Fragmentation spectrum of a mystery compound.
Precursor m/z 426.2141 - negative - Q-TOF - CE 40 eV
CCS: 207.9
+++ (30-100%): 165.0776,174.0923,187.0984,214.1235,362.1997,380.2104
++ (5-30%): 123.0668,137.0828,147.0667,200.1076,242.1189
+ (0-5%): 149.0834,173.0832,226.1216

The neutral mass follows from [M+HCOO]- as 426.2141 - 44.9982 = 381.2159 Da.
Mass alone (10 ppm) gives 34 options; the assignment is C21H27N5O2, error -1.5 ppm, RDBE 11.
Reading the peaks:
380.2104 C21H26N5O2-, loss of formic acid from the adduct (CH2O2)
362.1997 C21H24N5O-, loss of CH4O3
214.1235 C14H16NO-, loss of C8H12N4O3
187.0984 C10H11N4-, loss of C12H17NO4
174.0923 C11H12NO-, loss of C11H16N4O3
Product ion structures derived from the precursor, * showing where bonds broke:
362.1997 *C1CC(CNC(=O)c2ccc3c(c2)CCCC3)N(c2cc(NC)ncn2)C1
214.1235 *CC(*)CNC(=O)c1ccc2c(c1)CCCC2
187.0984 *CC1CC(*)CN1c1cc(NC)ncn1
174.0923 *NC(=O)c1ccc2c(c1)CCCC2
The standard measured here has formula C21H27N5O2 and structure c1nc(NC)cc(N2CC(O)CC2CNC(=O)c2ccc3c(c2)CCCC3)n1.
